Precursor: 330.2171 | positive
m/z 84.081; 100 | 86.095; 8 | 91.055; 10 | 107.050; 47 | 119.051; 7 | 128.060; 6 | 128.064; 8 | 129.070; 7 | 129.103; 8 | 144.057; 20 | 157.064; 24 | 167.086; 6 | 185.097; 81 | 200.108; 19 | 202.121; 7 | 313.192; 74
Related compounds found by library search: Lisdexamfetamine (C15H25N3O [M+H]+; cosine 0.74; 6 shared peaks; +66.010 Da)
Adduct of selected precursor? [M+H]+
If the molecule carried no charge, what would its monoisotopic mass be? 329.2103
Top-ranked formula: C19H27N3O2
Assign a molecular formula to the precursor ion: C19H28N3O2+
List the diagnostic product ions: 91.055 = benzyl/tropylium, 84.081 = tetrahydropyridinium (piperidine type)
Title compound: 1-{4-amino-3,4-dihydrospiro[1-benzopyran-2,4'-piperidin]-1'-yl}-2-(cyclopropylamino)propan-1-one
Identify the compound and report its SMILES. CC(NC1CC1)C(=O)N1CCC2(CC1)CC(N)c1ccccc1O2
Instrument: Bruker timsTOF Pro 2
Collision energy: 20/40/60 eV combined
CCS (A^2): 185.6
